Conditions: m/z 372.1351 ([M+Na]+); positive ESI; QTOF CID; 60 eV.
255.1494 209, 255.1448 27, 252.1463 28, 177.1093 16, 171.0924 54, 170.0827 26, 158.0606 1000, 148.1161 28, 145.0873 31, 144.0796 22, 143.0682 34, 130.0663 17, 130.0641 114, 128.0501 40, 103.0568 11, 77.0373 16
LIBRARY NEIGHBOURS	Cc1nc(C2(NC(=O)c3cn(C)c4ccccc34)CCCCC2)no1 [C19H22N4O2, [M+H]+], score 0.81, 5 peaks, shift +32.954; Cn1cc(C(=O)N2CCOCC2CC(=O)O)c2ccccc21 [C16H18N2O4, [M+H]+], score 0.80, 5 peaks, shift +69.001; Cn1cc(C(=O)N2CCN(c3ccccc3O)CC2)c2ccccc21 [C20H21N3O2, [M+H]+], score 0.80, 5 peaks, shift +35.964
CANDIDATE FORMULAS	C17H23N3O3S (-0.4 ppm), C13H26ClF2NO5 (-2.5 ppm), C18H24NO4P (+4.5 ppm), C16H28ClNO3S (-5.6 ppm), C15H22F3N3OS (+6.6 ppm); 60 CHNOPSFCl formulas within 10 ppm
FORMULA	C17H23N3O3S
FRAGMENTS	255.1494 C16H19N2O+; 171.0924 C6H16N2NaS+; 158.0606 C5H13NNaOS+; 130.0641 C9H8N+; 128.0501 C4H11NNaS+
DIAGNOSTIC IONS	130.0641 = indolylmethyl (quinolinium)
RDBE	8
GROUPS	amide, sulfonamide, benzene ring, indole, piperidine
SMILES	Cn1cc(C(=O)N2CCCCC2CNS(C)(=O)=O)c2ccccc21
